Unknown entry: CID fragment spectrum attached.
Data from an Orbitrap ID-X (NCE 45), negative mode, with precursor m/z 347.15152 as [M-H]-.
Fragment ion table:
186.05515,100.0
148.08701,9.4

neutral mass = 348.1586
precursor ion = C20H19N4O2-
fragments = 186.05515 C11H8NO2-
formula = C20H20N4O2
rdbe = 13
groups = imide, benzene ring, pyrrolidine, pyrimidine
smiles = Cc1cc(N2CC3C(=O)N(c4ccccc4)C(=O)C3C2)nc(C2CC2)n1
